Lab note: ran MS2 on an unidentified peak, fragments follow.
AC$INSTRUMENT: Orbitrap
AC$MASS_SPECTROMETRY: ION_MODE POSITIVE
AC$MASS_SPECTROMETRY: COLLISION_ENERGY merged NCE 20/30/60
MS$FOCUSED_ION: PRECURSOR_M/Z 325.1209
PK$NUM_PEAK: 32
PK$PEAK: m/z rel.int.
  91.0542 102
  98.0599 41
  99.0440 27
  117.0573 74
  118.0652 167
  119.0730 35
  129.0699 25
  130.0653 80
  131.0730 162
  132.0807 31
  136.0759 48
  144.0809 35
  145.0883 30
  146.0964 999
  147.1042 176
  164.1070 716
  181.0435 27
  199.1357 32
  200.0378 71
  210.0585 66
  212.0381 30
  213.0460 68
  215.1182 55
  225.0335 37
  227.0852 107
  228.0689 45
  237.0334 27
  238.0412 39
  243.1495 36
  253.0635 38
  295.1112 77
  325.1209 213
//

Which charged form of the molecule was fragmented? [M+H]+
What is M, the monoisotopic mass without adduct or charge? 324.1144
Main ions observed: 295.1112 C14H19N2O3S+, 227.0852 C10H15N2O2S+, 147.1042 C10H13N+, 146.0964 C10H12N+, 131.0730 C9H9N+, 130.0653 C9H8N+, 118.0652 C8H8N+, 91.0542 C7H7+
m/z 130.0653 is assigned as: C9H8N+
Which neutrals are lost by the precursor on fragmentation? CH2O (formaldehyde) to 295.1112
Formula: C15H20N2O4S
Q: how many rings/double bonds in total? 7
Annotated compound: 3-methyl-N-[(1-methyl-1,2,3,4-tetrahydroquinolin-7-yl)sulfonyl]oxetane-3-carboxamide
Can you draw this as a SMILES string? CN1CCCc2ccc(S(=O)(=O)NC(=O)C3(C)COC3)cc21
